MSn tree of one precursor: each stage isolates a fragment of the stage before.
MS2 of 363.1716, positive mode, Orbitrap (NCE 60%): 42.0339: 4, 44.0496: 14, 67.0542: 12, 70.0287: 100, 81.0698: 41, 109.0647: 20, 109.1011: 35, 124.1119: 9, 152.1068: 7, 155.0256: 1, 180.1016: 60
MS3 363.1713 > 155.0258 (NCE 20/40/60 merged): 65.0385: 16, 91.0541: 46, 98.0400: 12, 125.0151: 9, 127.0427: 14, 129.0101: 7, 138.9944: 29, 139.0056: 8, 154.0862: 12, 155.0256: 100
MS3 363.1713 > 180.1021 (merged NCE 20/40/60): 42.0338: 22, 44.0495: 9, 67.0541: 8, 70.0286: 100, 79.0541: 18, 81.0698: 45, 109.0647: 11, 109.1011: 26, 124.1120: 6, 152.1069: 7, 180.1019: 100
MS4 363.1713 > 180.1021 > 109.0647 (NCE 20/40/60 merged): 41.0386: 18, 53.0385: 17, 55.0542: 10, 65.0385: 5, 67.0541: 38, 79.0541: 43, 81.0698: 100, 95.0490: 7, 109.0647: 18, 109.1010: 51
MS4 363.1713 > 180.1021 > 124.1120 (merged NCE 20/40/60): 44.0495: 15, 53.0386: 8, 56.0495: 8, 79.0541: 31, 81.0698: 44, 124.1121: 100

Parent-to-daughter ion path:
C19H24FN2O4+ -(C9H10FNO2)-> C10H14NO2+ -(C3H5NO)-> C7H9O+
C19H24FN2O4+ -(C9H10FNO2)-> C10H14NO2+ -(C2O2)-> C8H14N+
- Which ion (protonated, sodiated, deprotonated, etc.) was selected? [M+H]+
- Which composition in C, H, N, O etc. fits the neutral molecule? C19H23FN2O4
- Candidate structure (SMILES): CCOc1cc(F)ccc1NC(=O)C(C)N1C(=O)C2CCCCC2C1=O
